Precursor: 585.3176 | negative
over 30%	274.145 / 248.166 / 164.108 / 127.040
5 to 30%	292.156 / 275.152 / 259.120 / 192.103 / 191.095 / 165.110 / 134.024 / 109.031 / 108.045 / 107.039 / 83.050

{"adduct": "[2M-H]-", "formula": "C16H23NO4", "fragments": "292.156 C16H22NO4-, 274.145 C16H20NO3-, 248.166 C15H22NO2-, 164.108 C10H14NO-, 134.024 C7H4NO2-, 127.040 C6H7O3-, 107.039 C6H5NO-, 83.050 C5H7O-", "smiles": "CCC(C)Oc1cccc(NC(=O)CC(C)(C)C(=O)O)c1", "instrument": "Bruker timsTOF Pro 2", "collision_energy": "60 eV", "ccs": "237.0"}
